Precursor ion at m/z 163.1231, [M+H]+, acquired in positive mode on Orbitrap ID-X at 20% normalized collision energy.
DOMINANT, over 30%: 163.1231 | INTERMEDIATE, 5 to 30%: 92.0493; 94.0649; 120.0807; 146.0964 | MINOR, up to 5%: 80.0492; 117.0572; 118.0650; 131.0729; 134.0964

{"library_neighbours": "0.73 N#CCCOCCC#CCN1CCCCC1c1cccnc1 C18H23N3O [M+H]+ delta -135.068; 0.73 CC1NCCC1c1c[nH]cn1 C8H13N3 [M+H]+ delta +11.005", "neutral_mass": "162.1157", "candidate_formulas": "C10H14N2 (+0.8 ppm)", "formula": "C10H14N2", "precursor_ion": "C10H15N2+", "fragments": "146.0964 C10H12N+; 120.0807 C8H10N+; 118.0650 C8H8N+; 94.0649 C6H8N+; 92.0493 C6H6N+", "neutral_losses": "H3N (ammonia) to 146.0964", "smiles": "c1cncc(C2CCCCN2)c1", "name": "3-(piperidin-2-yl)pyridine", "reported_from": "Nicotiana glauca, Anabasis aphylla, Nicotiana tabacum and 63 more"}
